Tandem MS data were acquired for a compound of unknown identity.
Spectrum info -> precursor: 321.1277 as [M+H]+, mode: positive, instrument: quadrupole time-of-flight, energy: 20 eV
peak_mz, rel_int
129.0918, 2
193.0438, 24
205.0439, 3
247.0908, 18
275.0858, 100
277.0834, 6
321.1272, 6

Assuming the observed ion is [M+H]+, M is 321.1277 - 1.0073 = 320.1204 Da.
Mass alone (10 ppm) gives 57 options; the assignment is C16H20N2O3S, error +3.0 ppm, RDBE 8.
Fragments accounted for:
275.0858 C14H15N2O2S+, loss of ethanol (C2H6O)
247.0908 C13H15N2OS+, loss of C3H6O2 (methyl acetate or propionic acid)
193.0438 C9H9N2OS+, loss of C7H12O2
Substructure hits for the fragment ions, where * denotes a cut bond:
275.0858 *C(=O)CCCCn1nc(-c2ccc(C)s2)ccc1=O
247.0908 *CCCCn1nc(-c2ccc(C)s2)ccc1=O
193.0438 *n1nc(-c2ccc(C)s2)ccc1=O
With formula C16H20N2O3S, the structure that explains the spectrum is CCOC(=O)CCCCn1nc(-c2ccc(C)s2)ccc1=O.
